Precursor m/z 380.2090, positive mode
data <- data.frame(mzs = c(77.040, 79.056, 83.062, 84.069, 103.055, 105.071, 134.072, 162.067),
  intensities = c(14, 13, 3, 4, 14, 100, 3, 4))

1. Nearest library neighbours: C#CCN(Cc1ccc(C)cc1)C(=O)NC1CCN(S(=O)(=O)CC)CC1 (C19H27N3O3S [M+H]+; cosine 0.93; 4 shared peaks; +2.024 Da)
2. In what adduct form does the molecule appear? [M+H]+
3. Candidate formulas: C21H25N5O2 (+2.4 ppm), C17H30FNO7 (+2.9 ppm), C18H26F5N3 (-7.8 ppm), C14H30N5O5P (+8.6 ppm); 43 CHNOPSFCl formulas within 10 ppm
4. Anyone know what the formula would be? C21H25N5O2
5. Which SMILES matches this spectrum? Cc1cc(C(=O)N2CCN(Cc3ccccc3C)CC2)c2c(=O)[nH]n(C)c2n1
6. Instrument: Bruker timsTOF Pro 2
7. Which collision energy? 60 eV
8. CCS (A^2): 192.1
